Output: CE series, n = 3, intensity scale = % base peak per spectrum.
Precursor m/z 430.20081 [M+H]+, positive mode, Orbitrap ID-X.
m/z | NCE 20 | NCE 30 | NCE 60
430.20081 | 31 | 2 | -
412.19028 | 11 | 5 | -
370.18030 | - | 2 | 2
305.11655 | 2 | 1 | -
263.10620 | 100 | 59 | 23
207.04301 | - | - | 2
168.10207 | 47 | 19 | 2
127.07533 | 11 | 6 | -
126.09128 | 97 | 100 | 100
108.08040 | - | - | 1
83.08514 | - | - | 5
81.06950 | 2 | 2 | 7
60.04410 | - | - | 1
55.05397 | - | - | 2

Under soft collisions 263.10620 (C13H16ClN4+) leads; under hard collisions 126.09128 (C7H12NO+) leads.
1. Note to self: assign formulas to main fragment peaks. 412.19028 C22H27ClN5O+; 263.10620 C13H16ClN4+; 168.10207 C9H14NO2+; 126.09128 C7H12NO+
2. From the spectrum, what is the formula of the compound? C22H28ClN5O2
3. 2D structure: CC(=O)NC1CCCC(C(=O)Nc2cc(-c3cnn4c3CC(C)(C)C4)c(Cl)cn2)C1
